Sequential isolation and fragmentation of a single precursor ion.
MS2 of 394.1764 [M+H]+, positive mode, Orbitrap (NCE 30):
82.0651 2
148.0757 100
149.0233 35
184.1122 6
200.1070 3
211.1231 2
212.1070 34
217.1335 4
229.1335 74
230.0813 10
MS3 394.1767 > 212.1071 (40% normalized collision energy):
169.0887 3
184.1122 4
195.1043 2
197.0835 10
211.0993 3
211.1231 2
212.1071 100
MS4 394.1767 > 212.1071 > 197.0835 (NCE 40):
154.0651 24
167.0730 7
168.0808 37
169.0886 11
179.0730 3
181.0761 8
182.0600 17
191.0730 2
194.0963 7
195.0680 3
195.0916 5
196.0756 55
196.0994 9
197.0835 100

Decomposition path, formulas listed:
C22H24N3O4+ -(C8H10N2O3)-> C14H14NO+ -(CH3)-> C13H11NO+
- Elemental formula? C22H23N3O4
- Identify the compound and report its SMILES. Cc1ccc2c(c1)C(=O)NC1(CCN(C(=O)c3ccc4c(c3)OCO4)CC1)N2C
